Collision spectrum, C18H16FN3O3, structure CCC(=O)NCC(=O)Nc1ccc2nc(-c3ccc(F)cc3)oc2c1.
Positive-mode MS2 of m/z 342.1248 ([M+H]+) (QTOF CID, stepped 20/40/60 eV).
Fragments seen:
TALL (> 30 %)	229.0782, 241.0782, 342.1256
MEDIUM (5–30 %)	80.0500, 213.0611, 230.0769, 255.0571, 285.1046, 286.1003
SHORT (≤ 5 %)	92.0501, 228.0702, 296.1203
CCS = 186.1
